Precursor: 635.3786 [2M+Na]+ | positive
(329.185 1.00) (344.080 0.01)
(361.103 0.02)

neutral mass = 306.1943
formula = C17H26N2O3
precursor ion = C34H52N4NaO6+
instrument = Bruker timsTOF Pro 2
collision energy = 20/40/60 eV combined
ccs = 254.6
